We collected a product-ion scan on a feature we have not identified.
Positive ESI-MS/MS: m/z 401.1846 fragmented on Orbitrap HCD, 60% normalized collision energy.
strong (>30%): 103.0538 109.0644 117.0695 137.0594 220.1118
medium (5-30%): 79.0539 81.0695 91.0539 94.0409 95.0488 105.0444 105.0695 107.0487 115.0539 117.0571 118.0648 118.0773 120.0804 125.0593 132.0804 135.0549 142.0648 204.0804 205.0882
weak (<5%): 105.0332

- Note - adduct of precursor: [M+H]+
- What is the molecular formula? C25H24N2O3
- Annotation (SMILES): COc1ccc(OCC(=O)NCC(c2ccccc2)c2c[nH]c3ccccc23)cc1
